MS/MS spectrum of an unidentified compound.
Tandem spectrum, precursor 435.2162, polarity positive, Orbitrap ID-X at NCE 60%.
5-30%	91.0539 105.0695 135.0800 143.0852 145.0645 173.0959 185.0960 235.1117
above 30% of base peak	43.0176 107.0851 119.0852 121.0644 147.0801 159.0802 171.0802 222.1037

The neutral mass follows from [M+H]+ as 435.2162 - 1.0073 = 434.2089 Da.
73 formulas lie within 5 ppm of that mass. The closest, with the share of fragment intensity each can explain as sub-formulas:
C25H32F2O2S -0.4 ppm, 100%
C22H31ClN4O3 +1.0 ppm, 100%
C24H31FO6 -3.6 ppm, 100%
Candidate C24H31FO6 preferred (-3.6 ppm, RDBE 9); candidates such as C25H32F2O2S achieve the same coverage only with more heteroatom kinds.
Diagnostic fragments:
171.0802 C12H11O+, loss of C12H21FO5
159.0802 C11H11O+, loss of C13H21FO5
147.0801 C10H11O+, loss of C14H21FO5
121.0644 C8H9O+, loss of C16H23FO5
43.0176 C2H3O+, loss of C22H29FO5
For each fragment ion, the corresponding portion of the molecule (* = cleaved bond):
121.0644 *CC1=CC(=O)C=CC1(*)C
Answer: Dexamethasone acetate; C24H31FO6; CC(=O)OCC(=O)C1(O)C(C)CC2C3CCC4=CC(=O)C=CC4(C)C3(F)C(O)CC21C
Class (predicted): Steroids and steroid derivatives / Pregnane steroids
